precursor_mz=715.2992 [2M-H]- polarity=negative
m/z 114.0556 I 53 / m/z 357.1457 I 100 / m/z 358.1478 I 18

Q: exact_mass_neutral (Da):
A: 358.1529
Q: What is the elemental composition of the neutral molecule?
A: C19H22N2O5
Q: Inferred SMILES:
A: Cc1noc(C)c1COc1ccc(CC(=O)N2CCCC2C(=O)O)cc1
Q: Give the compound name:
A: (2R)-1-(2-{4-[(3,5-dimethyl-1,2-oxazol-4-yl)methoxy]phenyl}acetyl)pyrrolidine-2-carboxylic acid
Q: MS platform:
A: Bruker timsTOF Pro 2
Q: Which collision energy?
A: stepped 20/40/60 eV
Q: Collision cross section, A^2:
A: 257.8
